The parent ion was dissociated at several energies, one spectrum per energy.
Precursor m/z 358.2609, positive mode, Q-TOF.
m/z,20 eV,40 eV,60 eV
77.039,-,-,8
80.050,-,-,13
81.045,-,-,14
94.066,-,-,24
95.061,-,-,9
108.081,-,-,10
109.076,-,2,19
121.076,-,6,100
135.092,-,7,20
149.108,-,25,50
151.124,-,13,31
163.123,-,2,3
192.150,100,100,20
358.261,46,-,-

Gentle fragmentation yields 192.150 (C11H18N3+) as the main ion, while stronger fragmentation makes 121.076 (C7H9N2+) the main ion.
{"adduct": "[M+H]+", "fragments": "192.150 C11H18N3+, 151.124 C9H15N2+, 149.108 C9H13N2+, 135.092 C8H11N2+, 121.076 C7H9N2+, 109.076 C6H9N2+, 94.066 C6H8N+, 81.045 C4H5N2+", "formula": "C20H31N5O", "smiles": "CCn1nccc1C1CCN(CC2CCCOC2c2cnn(C)c2)CC1"}
